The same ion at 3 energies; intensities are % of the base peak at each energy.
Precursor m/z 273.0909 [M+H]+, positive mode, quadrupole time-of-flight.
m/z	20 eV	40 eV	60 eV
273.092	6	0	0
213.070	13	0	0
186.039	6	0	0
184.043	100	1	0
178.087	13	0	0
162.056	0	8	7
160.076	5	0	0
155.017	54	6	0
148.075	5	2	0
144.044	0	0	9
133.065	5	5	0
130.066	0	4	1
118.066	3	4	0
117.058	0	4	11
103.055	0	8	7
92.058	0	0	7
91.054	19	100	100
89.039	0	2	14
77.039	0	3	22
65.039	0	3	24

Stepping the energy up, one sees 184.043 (C8H10NO2S+) lose its lead to 91.054 (C7H7+).
formula: C11H16N2O4S
smiles: CNS(=O)(=O)c1cccc(CNC(=O)COC)c1
